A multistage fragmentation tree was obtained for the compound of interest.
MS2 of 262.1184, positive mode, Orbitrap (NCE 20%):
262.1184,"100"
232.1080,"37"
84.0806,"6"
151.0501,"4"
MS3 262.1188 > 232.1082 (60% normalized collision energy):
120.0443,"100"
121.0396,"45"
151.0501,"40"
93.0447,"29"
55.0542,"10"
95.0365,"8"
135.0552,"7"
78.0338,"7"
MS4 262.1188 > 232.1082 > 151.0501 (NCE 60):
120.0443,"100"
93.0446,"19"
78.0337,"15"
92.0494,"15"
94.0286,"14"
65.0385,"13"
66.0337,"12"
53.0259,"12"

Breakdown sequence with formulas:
C13H16N3O3+ -(CH2O)-> C12H14N3O2+ -(C5H7N)-> C7H7N2O2+
- What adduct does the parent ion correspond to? [M+H]+
- Suggest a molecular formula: C13H15N3O3
- Structure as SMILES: CCC1(c2nc(-c3ccncc3OC)no2)COC1
